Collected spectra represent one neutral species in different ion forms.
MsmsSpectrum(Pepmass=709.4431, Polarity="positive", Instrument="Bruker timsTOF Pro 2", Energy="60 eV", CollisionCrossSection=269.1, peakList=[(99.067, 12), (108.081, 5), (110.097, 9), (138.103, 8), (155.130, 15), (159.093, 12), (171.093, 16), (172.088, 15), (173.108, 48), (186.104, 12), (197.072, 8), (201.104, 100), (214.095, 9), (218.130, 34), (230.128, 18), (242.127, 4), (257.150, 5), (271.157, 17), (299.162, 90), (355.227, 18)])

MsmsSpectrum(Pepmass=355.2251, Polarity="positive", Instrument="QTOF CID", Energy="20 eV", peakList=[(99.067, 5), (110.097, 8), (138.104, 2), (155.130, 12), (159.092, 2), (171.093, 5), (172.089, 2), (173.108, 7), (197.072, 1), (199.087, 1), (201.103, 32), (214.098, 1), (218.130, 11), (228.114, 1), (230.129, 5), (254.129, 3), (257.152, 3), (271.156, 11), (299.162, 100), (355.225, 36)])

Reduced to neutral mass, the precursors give 354.2179 from 709.4431 as [2M+H]+, 354.2178 from 355.2251 as [M+H]+.
What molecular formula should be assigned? C19H26N6O
Which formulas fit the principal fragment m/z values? from the [2M+H]+ precursor, 355.227 C19H27N6O+; 299.162 C15H19N6O+; 218.130 C12H16N3O+; 201.104 C12H13N2O+; 173.108 C11H13N2+
Structure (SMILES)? CC(C)(C)n1cc(CNC2CC(=O)N(C3CC3)C2c2cccnc2)nn1
